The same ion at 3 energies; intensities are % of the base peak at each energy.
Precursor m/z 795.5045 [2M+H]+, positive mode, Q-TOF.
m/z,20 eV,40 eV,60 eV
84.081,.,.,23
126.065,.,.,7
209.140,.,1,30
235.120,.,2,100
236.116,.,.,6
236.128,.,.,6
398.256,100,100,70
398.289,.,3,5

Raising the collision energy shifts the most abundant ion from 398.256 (C22H32N5O2+) to 235.120 (C11H15N4O2+).
1. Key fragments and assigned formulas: 398.256 C22H32N5O2+; 235.120 C11H15N4O2+; 209.140 C10H17N4O+; 84.081 C5H10N+
2. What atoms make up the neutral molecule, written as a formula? C22H31N5O2
3. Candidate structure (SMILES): COc1ccnc(NC2CCN(C(=O)NCC(C)(C)Cc3ccccc3)CC2)n1
4. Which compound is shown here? N-(2,2-dimethyl-3-phenylpropyl)-4-[(4-methoxypyrimidin-2-yl)amino]piperidine-1-carboxamide
